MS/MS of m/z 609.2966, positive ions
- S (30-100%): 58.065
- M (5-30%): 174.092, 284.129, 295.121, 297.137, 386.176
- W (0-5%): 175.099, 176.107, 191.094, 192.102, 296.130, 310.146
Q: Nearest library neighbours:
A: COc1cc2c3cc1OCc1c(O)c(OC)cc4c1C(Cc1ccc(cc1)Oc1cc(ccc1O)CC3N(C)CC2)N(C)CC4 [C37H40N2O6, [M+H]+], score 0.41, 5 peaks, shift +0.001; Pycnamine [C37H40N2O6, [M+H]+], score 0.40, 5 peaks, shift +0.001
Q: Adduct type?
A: [M]+
Q: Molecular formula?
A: C37H41N2O6+
Q: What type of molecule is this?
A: Ethers
Q: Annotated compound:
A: tubocurarine chloride
Q: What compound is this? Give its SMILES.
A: c12cc(OC)c(O)c3c1C(Cc1ccc(O)c(c1)Oc1cc4c(cc1OC)CCN(C)C4Cc1ccc(cc1)O3)[N+](C)(C)CC2
Q: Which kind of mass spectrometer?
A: Orbitrap ID-X
Q: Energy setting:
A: NCE 45%
